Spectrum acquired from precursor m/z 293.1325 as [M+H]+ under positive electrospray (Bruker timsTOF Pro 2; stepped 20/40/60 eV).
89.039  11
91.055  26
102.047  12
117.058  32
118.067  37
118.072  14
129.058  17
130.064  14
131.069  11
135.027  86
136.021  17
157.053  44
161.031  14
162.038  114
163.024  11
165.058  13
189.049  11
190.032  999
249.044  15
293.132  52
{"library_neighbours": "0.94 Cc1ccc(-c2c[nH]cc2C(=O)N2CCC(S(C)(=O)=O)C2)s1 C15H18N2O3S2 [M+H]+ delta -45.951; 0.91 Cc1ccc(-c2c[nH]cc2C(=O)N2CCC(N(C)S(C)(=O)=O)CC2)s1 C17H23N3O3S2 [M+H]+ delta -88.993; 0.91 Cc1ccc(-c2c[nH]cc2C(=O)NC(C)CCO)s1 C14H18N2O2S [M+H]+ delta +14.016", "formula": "C15H20N2O2S", "smiles": "Cc1ccc(-c2c[nH]cc2C(=O)NC(CO)C(C)C)s1"}
